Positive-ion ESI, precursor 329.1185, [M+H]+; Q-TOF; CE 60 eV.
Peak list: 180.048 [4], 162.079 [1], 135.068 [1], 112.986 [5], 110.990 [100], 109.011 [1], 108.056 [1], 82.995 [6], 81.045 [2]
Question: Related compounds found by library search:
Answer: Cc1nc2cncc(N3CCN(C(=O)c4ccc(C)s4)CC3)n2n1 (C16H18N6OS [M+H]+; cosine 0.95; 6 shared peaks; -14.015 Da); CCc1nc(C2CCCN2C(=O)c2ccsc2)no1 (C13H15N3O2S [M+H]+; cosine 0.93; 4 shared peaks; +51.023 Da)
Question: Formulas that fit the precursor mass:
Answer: C15H16N6OS (+1.8 ppm), C22H16O3 (+3.9 ppm), C14H17F5O3 (+4.4 ppm), C15H13FN6O2 (+8.6 ppm); 66 CHNOPSFCl formulas within 10 ppm
Question: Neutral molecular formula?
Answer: C15H16N6OS
Question: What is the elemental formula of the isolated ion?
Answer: C15H17N6OS+
Question: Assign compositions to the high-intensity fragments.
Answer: 180.048 C9H10NOS+; 110.990 C5H3OS+; 82.995 C4H3S+
Question: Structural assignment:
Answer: Cc1nc2cncc(N3CCN(C(=O)c4cccs4)CC3)n2n1
